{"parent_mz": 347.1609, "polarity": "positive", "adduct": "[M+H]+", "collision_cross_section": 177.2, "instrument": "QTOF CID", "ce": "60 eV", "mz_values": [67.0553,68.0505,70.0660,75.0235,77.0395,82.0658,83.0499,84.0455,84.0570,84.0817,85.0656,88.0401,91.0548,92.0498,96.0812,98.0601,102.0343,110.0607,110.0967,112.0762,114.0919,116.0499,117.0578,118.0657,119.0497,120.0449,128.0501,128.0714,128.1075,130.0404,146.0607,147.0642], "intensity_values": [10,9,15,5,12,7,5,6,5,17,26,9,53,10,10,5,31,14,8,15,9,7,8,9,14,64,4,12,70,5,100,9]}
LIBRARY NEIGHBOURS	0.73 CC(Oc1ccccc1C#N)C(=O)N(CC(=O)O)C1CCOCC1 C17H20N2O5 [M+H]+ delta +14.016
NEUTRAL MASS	346.1529
FORMULA	C18H22N2O5
SMILES	CC(Oc1ccccc1C#N)C(=O)N(CCC(=O)O)CC1CCCO1
